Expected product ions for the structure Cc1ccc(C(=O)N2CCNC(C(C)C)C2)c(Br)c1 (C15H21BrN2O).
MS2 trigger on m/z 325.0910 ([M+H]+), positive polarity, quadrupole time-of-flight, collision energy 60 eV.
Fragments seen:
89.0393, 520; 90.0470, 1000; 168.9652, 971; 196.9614, 514
Collision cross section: 169.3
